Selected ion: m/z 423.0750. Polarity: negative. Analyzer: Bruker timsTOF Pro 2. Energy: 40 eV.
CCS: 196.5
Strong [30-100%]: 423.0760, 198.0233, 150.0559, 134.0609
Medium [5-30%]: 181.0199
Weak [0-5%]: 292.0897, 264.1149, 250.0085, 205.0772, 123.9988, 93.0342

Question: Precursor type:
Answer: [M-H]-
Question: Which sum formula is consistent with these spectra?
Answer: C18H15F3N4O3S
Question: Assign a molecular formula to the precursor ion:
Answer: C18H14F3N4O3S-
Question: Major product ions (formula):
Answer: 198.0233 C8H8NO3S-, 134.0609 C8H8NO-
Question: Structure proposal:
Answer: N(C)C(=O)c1ccc(S(=O)(=O)Nc2cnn(-c3ccccc3)c2C(F)(F)F)cc1
